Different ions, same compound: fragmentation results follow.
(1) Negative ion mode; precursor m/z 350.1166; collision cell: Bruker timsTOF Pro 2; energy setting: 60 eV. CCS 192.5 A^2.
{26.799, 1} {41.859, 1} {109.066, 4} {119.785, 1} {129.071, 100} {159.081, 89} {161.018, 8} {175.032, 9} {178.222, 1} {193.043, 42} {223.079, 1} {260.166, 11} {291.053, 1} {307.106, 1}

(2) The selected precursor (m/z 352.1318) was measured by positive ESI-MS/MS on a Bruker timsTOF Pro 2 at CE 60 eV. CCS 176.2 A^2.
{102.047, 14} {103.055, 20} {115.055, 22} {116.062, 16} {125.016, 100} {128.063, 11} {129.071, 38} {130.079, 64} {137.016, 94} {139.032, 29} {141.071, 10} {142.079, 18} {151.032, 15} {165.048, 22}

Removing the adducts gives 351.1239 from 350.1166 as [M-H]-; 351.1245 from 352.1318 as [M+H]+.
{"formula": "C18H22ClNO4", "fragments": "from the [M+H]+ precursor, 139.032 C8H8Cl+; 137.016 C8H6Cl+; 130.079 C10H10+; 129.071 C10H9+; 125.016 C7H6Cl+", "smiles": "O=C(N1CCC(C)(C(=O)O)C1)C1(c2ccc(Cl)cc2)CCOCC1"}
